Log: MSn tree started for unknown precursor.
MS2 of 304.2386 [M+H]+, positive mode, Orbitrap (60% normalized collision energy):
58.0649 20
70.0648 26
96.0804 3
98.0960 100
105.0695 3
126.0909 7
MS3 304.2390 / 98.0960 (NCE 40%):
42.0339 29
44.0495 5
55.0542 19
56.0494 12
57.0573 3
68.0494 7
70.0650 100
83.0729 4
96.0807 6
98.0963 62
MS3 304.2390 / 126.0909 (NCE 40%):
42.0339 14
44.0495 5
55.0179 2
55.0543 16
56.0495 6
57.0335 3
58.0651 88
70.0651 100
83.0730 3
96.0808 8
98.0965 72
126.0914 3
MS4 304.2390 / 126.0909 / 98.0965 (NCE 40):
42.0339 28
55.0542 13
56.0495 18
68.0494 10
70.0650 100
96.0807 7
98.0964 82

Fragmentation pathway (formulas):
C18H30N3O+, minus C12H18N2O gives C6H12N+
C18H30N3O+, minus C11H18N2 gives C7H12NO+, minus CO gives C6H12N+
- What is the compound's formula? C18H29N3O
- Output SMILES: Cc1ccc(C(CNC(=O)C2CCCN(C)C2)N(C)C)cc1
